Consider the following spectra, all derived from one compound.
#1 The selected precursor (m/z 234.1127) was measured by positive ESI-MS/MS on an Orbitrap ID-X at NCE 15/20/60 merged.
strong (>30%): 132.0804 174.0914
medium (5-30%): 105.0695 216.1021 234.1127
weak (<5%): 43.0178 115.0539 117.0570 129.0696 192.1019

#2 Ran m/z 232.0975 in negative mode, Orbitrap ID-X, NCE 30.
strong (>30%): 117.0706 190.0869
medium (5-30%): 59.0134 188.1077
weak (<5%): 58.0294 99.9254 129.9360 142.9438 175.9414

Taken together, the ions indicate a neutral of 233.1054 from 234.1127 as [M+H]+; 233.1048 from 232.0975 as [M-H]-.
What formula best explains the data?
C13H15NO3
Give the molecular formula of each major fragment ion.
from the [M+H]+ precursor, 216.1021 C13H14NO2+, 174.0914 C11H12NO+, 132.0804 C9H10N+, 129.0696 C10H9+, 105.0695 C8H9+
Class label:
Tetrahydroisoquinolines
Output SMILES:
CC(=O)N1CCc2ccccc2C1CC(=O)O
